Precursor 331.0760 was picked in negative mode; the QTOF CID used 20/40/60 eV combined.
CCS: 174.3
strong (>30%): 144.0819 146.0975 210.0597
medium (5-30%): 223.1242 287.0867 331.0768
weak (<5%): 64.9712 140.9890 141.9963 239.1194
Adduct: [M-H]-
Formula: C16H16N2O4S
Smiles: Cc1cc2c(cc1C)N(S(=O)(=O)c1cc(C(=O)O)ccn1)CC2
